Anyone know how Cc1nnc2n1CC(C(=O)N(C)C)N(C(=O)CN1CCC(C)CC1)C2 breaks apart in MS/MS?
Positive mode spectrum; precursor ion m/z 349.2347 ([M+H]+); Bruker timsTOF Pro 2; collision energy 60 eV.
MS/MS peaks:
ions:
- [69.070, 9, "C5H9+"]
- [70.065, 29, "C4H8N+"]
- [96.056, 2, "C4H6N3+"]
- [112.113, 100, "C7H14N+"]
- [135.068, 2, "C6H7N4+"]
- [137.082, 7, "C6H9N4+"]
Ion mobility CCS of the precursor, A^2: 182.7
